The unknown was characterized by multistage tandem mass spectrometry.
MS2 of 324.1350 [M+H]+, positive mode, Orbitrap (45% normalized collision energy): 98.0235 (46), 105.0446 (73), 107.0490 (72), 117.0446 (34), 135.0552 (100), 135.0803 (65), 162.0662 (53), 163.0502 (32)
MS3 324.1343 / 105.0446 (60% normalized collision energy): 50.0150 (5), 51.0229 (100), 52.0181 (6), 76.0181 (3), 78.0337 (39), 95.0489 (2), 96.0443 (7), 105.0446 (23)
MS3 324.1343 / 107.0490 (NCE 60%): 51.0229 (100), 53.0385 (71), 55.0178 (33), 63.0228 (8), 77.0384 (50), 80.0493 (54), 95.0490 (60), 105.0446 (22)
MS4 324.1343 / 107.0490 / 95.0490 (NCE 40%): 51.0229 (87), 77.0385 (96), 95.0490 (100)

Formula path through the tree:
C18H18N3O3+, minus C11H11N3O2 gives C7H7O+, minus C gives C6H7O+
FORMULA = C18H17N3O3
SMILES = CCOc1ccc(CC(=O)Nc2cc(-c3cccnc3)no2)cc1
NAME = 2-(4-ETHOXYPHENYL)-N-[3-(PYRIDIN-3-YL)-1,2-OXAZOL-5-YL]ACETAMIDE
